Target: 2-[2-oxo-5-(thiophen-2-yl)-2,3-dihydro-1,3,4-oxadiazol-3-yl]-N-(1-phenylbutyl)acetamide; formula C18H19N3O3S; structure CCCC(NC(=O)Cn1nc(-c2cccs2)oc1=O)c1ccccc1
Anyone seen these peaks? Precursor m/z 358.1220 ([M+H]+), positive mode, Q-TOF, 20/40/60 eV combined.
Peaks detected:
82.995 2; 91.055 29; 110.990 100; 133.102 3; 155.028 9; 226.028 15
